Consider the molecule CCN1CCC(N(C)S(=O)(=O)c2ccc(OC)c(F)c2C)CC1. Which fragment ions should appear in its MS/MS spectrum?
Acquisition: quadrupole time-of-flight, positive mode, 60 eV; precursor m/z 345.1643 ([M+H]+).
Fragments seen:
# strong (30-100%)
84.081 [C5H10N+] / 112.112 [C7H14N+]
# medium (5-30%)
82.065 [C5H8N+] / 96.081 [C6H10N+] / 110.096 [C7H12N+]
# weak (0-5%)
80.049 [C5H6N+] / 97.090 [C6H11N+] / 139.055 [C8H8FO+]
